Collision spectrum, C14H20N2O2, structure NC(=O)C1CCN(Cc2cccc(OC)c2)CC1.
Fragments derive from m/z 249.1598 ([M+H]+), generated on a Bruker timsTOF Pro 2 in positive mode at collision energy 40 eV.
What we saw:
s (30-100%): 121.065 [C8H9O+], 91.054 [C7H7+]
m (5-30%): 77.038 [C6H5+]
w (0-5%): 78.046 [C6H6+], 106.042 [C7H6O+], 82.065 [C5H8N+]
Collision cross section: 157.6
